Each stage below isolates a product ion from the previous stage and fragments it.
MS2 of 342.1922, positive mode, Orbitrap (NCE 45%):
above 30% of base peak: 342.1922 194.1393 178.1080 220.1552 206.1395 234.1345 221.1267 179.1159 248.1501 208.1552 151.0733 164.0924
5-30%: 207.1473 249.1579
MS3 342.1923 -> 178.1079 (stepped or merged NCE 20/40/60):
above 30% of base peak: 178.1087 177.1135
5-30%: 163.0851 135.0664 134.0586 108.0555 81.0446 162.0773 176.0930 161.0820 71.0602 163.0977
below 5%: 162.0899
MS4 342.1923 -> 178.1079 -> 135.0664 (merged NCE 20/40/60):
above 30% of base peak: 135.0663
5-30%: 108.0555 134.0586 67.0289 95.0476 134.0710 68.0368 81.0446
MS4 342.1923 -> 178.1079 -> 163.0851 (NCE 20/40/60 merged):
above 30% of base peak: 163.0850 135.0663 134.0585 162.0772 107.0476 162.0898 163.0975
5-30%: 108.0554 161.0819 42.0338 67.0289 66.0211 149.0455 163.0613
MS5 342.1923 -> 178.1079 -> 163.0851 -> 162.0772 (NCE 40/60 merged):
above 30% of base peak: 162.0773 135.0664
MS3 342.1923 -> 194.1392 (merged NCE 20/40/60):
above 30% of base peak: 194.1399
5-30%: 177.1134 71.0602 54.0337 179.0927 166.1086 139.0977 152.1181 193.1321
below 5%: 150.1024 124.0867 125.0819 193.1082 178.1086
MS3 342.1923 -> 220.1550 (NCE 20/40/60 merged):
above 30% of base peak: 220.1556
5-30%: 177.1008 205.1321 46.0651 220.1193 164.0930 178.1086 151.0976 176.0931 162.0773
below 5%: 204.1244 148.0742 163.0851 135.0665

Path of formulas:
C18H24N5O2+ -(C10H12O2)-> C8H12N5+ -(C2H5N)-> C6H7N4+
C18H24N5O2+ -(C10H12O2)-> C8H12N5+ -(CH3)-> C7H9N5+ -(H)-> C7H8N5+
C18H24N5O2+ -(C9H8O2)-> C9H16N5+
C18H24N5O2+ -(C7H6O2)-> C11H18N5+
Adduct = [M+H]+
Formula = C18H23N5O2
Smiles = N(C(=O)COc1ccccc1)c1cnc(N2CCCC2)nc1N(C)C
